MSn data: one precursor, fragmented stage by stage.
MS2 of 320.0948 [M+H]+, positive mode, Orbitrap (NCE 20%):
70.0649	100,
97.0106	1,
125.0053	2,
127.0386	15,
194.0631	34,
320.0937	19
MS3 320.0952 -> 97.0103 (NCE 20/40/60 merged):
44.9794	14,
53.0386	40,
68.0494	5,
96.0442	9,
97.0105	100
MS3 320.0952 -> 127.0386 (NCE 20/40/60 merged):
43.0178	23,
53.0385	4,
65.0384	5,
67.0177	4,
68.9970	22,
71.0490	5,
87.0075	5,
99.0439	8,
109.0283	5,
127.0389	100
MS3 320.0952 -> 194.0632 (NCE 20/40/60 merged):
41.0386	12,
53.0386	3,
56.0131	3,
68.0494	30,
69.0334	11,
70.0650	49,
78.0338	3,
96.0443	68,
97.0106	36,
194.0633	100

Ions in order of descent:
C16H18NO4S+ -(C11H13NO4)-> C5H5S+
C16H18NO4S+ -(C10H11NOS)-> C6H7O3+
C16H18NO4S+ -(C6H6O3)-> C10H12NOS+
Formula	C16H17NO4S
Smiles	c1(OC2CCN(C(=O)Cc3cccs3)C2)cc(C)oc(=O)c1
